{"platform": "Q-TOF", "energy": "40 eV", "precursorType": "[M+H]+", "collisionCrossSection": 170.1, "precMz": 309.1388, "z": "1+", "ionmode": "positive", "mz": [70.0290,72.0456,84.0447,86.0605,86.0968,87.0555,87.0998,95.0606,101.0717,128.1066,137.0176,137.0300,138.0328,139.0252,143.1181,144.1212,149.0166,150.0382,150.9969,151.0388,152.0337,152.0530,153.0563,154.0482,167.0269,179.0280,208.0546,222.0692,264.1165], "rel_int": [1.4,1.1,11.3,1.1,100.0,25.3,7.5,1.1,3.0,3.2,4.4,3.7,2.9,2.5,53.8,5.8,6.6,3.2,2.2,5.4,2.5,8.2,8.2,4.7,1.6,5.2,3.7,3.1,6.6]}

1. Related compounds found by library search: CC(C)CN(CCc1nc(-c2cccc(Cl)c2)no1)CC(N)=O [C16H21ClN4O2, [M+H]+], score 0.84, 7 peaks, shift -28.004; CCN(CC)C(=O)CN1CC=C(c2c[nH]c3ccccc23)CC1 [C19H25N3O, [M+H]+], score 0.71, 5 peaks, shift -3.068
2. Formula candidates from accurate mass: C14H20N4O2S (+2.7 ppm), C10H20N4O7 (-5.4 ppm), C17H22FO2P (-8.5 ppm); 35 CHNOPSFCl formulas within 10 ppm
3. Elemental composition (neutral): C14H20N4O2S
4. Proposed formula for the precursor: C14H21N4O2S+
5. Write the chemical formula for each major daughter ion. 149.0166 C7H5N2S+; 143.1181 C7H15N2O+; 87.0555 C3H7N2O+; 86.0968 C5H12N+; 84.0447 C4H6NO+
6. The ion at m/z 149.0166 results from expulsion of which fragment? C7H16N2O2
7. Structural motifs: amide, tertiary amine, nitrile, thiophene
8. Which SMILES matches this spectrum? CC(C)CN(CCC(=O)Nc1sccc1C#N)CC(N)=O
9. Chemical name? 3-[(carbamoylmethyl)(2-methylpropyl)amino]-N-(3-cyanothiophen-2-yl)propanamide
